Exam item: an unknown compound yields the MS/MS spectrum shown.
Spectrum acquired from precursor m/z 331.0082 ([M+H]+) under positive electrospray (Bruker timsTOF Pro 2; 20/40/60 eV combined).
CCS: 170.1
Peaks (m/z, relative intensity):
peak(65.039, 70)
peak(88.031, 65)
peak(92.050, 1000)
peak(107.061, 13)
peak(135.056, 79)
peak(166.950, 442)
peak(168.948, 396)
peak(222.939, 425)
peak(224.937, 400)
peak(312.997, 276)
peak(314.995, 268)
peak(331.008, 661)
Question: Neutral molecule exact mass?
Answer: 330.0004
Question: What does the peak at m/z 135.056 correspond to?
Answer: C7H7N2O+
Question: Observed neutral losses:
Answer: H2O (water) to 312.997
Question: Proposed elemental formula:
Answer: C15H11BrN2O2
Question: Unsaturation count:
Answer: 11
Question: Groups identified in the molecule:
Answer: amide; benzene ring; pyridine; furan; aryl bromide
Question: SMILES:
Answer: O=C(NCc1ccccn1)c1cc2cc(Br)ccc2o1
